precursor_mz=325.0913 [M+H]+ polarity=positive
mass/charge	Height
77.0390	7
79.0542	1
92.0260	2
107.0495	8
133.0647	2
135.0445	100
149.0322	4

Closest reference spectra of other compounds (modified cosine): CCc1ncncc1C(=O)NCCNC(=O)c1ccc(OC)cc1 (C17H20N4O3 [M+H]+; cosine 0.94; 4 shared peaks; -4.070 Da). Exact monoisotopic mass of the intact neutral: 324.0834. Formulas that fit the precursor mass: C14H11F3N4O2 (+1.9 ppm), C12H10F6N4 (+9.4 ppm), C16H14F2O5 (+9.5 ppm); 77 CHNOPSFCl formulas within 10 ppm. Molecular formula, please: C14H11F3N4O2. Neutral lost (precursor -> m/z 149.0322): C9H8N2O2. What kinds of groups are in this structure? methoxy, benzene ring, pyrazole, trifluoromethyl. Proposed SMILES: COc1ccc(-c2nnc(Cn3ccc(C(F)(F)F)n3)o2)cc1. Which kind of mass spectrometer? Bruker timsTOF Pro 2. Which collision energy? 40 eV. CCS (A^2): 172.2.
